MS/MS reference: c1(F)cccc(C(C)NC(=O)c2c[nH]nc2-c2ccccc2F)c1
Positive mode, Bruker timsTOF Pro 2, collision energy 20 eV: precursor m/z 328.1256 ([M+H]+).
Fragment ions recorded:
(103.0544,2%) = C8H7+
(123.0611,27%)
(189.0470,13%) = C10H6FN2O+
(206.0737,100%) = C10H9FN3O+
(328.1264,22%) = C18H16F2N3O+
CCS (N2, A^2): 171.8
